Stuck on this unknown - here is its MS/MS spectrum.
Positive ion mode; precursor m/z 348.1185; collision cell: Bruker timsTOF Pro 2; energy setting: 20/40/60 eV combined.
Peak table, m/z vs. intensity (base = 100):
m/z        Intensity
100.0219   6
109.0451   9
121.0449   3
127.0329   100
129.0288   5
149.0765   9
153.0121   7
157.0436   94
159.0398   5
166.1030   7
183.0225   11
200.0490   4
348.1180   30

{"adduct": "[M+H]+", "formula": "C17H18FN3O2S", "smiles": "O=C(NCC1(c2cccc(F)c2)CC1)Nc1nc2c(s1)COCC2", "name": "3-{[1-(3-fluorophenyl)cyclopropyl]methyl}-1-{4H,6H,7H-pyrano[4,3-d][1,3]thiazol-2-yl}urea"}
